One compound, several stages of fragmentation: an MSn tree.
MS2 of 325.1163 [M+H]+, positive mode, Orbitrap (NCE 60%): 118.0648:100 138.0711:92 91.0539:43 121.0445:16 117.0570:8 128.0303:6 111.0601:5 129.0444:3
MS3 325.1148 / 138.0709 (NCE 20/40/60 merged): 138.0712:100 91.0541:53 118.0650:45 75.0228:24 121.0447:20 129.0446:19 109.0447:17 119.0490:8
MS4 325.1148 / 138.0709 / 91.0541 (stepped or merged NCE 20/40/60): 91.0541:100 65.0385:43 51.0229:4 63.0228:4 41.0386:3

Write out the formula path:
C16H16F3N2O2+, minus C8H7F2NO2 gives C8H9FN+, minus CH2FN gives C7H7+
Q: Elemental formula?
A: C16H15F3N2O2
Q: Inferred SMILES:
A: COC(CNC(=O)Nc1c(F)cccc1F)c1cccc(F)c1
